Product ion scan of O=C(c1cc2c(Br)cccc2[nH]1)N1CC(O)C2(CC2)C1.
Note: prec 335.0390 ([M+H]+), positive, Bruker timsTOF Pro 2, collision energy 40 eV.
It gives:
- add_peak(221.956, 100.0)
- add_peak(193.961, 44.2)
- add_peak(96.082, 30.4)
- add_peak(166.950, 20.9)
- add_peak(79.056, 10.7)
- add_peak(94.067, 7.7)
- add_peak(77.041, 5.7)
- add_peak(80.051, 3.8)
- add_peak(143.037, 2.0)
CCS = 172.3
